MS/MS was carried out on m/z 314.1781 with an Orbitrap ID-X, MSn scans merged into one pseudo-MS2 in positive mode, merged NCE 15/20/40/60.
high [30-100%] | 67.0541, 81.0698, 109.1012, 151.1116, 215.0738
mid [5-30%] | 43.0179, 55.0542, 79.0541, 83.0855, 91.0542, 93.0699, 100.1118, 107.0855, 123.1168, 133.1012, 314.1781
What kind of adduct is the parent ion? [M+H]+. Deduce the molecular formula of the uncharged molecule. C16H27NO3S. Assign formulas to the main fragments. 215.0738 C10H15O3S+; 151.1116 C10H15O+; 123.1168 C9H15+; 109.1012 C8H13+; 100.1118 C6H14N+; 93.0699 C7H9+; 81.0698 C6H9+; 67.0541 C5H7+. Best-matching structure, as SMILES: CC1(C)C2CCC1(CS(=O)(=O)NC1CCCCC1)C(=O)C2.
